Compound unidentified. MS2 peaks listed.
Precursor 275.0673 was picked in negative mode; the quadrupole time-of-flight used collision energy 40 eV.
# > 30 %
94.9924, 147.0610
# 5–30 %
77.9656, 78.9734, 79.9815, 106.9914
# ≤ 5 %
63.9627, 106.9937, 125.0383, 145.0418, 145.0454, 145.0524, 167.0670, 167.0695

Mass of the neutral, [M-H]- basis: 275.0673 + 1.0073 = 276.0746 Da
Taking C11H14F2N2O2S from the 38 candidates at 10 ppm (+0.6 ppm error, RDBE 5).
Assign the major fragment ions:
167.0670 C10H9F2-, loss of CH4N2O2S
147.0610 C10H8F-, loss of CH5FN2O2S
106.9914 CH3N2O2S-, loss of C10H10F2
94.9924 H3N2O2S-, loss of C11H10F2
79.9815 H2NO2S-, loss of C11H11F2N
78.9734 HNO2S-, loss of C11H12F2N
77.9656 NO2S-, loss of C11H13F2N
Portions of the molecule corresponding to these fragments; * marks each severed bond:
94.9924 *N(*)S(N)(=O)=O
79.9815 *S(N)(=O)=O
78.9734 *S(N)(=O)=O
77.9656 *S(N)(=O)=O
It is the C11H14F2N2O2S compound drawn as NS(=O)(=O)N1CCCC(c2cc(F)ccc2F)C1.
